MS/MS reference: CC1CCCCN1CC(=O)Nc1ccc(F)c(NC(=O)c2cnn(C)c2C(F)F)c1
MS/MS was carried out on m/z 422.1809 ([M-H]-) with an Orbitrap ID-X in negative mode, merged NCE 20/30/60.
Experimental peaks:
high (over 30%) at m/z 422.1795; 402.1737.
mid (5 to 30%) at m/z 263.0740; 382.1674; 269.0470; 249.0408; 290.1302; 274.1354.
